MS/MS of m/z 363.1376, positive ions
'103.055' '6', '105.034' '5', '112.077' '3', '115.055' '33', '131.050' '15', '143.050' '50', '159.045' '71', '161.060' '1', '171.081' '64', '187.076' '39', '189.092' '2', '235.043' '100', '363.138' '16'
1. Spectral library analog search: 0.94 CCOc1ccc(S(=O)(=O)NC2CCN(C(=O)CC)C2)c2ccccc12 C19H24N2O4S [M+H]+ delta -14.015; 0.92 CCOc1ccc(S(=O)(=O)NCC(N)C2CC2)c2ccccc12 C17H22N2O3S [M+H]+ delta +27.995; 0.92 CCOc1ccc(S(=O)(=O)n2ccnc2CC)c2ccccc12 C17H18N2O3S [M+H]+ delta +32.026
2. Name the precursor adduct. [M+H]+
3. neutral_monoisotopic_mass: 362.1300
4. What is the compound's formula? C18H22N2O4S
5. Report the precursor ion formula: C18H23N2O4S+
6. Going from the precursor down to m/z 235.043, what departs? C6H12N2O
7. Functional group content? lactam, sulfonamide, benzene ring
8. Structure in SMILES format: CCOc1ccc(S(=O)(=O)NC2CCN(C)C(=O)C2)c2ccccc12
9. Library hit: 4-ethoxy-N-(1-methyl-2-oxopiperidin-4-yl)naphthalene-1-sulfonamide
10. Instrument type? Bruker timsTOF Pro 2
11. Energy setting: stepped 20/40/60 eV
12. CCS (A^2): 184.8
